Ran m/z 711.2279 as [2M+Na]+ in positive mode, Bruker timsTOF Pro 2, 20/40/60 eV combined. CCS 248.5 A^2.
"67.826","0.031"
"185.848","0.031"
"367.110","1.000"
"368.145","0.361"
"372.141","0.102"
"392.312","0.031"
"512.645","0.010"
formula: C18H20N2O3S
precursor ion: C36H40N4NaO6S2+
